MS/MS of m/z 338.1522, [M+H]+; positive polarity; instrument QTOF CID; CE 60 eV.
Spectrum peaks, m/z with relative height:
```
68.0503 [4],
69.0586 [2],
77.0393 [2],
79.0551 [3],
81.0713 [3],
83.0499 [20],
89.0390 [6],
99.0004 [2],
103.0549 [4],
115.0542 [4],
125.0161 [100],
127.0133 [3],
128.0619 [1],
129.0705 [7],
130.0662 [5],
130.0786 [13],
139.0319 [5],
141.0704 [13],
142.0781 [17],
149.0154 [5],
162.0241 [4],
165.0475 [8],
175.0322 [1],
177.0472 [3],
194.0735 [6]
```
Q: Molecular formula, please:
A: C18H24ClNO3
Q: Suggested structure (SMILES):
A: O=C(CC1CCOCC1)N1CCC(O)(Cc2cccc(Cl)c2)C1
